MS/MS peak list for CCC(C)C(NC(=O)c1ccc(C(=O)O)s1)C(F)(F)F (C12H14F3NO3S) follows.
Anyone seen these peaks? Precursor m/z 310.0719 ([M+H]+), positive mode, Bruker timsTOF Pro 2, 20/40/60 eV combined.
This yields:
big peaks [>30%]: 154.9805, 290.0665, 310.0723
mid-size peaks [5-30%]: 110.9910
small peaks [<5%]: 82.9960, 85.0120, 172.0073, 234.0032
